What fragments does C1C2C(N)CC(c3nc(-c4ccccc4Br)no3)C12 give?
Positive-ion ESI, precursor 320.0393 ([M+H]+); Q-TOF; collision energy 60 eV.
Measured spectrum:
peak_mz, Abundance, Ion
76.0321, 8, C6H4+
77.0396, 100, C6H5+
79.0554, 79, C6H7+
90.0346, 8, 
91.0423, 13, 
118.0537, 20, C7H6N2+
142.9490, 8, 
154.9500, 76, C6H4Br+
CCS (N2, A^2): 163.4
